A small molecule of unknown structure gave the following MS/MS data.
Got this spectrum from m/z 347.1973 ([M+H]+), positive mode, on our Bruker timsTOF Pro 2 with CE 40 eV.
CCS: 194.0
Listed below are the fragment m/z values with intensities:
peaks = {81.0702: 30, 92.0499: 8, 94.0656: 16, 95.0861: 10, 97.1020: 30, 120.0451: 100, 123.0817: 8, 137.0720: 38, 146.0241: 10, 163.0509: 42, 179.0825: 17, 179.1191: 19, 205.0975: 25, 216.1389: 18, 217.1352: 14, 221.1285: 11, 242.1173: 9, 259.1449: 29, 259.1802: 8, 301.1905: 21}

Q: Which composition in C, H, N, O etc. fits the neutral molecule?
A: C19H26N2O4
Q: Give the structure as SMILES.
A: C1CCCCC1(CC(=O)Nc1ccc(C(=O)NC(C)C)cc1)C(=O)O
